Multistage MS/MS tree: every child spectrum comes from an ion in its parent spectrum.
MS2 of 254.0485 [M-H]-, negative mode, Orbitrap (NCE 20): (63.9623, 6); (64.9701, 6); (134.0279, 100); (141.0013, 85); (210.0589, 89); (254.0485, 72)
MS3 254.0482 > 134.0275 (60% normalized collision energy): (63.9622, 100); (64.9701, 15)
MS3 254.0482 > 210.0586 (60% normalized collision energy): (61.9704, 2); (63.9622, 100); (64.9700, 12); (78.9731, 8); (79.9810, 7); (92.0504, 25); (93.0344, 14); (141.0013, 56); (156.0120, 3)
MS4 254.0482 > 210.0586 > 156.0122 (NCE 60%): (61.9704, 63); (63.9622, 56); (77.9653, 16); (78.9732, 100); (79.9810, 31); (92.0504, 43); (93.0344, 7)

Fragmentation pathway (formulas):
C11H12NO4S- -(C7H4O2)-> C4H8NO2S-
C11H12NO4S- -(CO2)-> C10H12NO2S- -(C4H6)-> C6H6NO2S-
Question: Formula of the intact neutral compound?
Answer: C11H13NO4S
Question: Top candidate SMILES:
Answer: O=C(O)c1cccc(S(=O)(=O)N2CCCC2)c1
